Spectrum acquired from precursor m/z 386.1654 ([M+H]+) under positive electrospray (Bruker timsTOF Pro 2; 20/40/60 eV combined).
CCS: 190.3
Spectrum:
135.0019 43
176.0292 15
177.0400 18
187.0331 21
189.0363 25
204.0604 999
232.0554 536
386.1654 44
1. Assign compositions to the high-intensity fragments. 232.0554 C11H10N3OS+; 204.0604 C10H10N3S+; 135.0019 C6H3N2S+
2. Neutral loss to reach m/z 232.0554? C8H14N2O
3. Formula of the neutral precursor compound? C19H23N5O2S
4. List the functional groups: amide, pyrrolidine, thiophene, pyrimidine
5. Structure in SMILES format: O=C(NC1CN(C(=O)C2CCCN2c2ncnc3sccc23)C1)C1CCC1
6. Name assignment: N-[1-(1-{thieno[2,3-d]pyrimidin-4-yl}pyrrolidine-2-carbonyl)azetidin-3-yl]cyclobutanecarboxamide
